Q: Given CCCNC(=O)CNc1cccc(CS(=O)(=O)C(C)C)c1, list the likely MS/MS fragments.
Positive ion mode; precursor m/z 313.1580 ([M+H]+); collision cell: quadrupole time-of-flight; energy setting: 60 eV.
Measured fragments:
89.039 : 26 = C7H5+; 90.047 : 68 = C7H6+; 91.054 : 25 = C7H7+; 118.066 : 21 = C8H8N+; 119.073 : 100 = C8H9N+
Collision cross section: 174.6
